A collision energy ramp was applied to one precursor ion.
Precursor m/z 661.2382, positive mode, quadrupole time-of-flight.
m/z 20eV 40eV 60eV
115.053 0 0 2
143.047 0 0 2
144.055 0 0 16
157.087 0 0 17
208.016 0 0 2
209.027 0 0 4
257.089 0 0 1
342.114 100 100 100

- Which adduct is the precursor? [2M+Na]+
- Fragment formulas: 342.114 C17H21NNaO3S+; 144.055 C8H9NaO+
- Which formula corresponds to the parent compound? C17H21NO3S
- Inferred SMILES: CCc1cccc(C)c1NS(=O)(=O)c1cc(C)ccc1OC
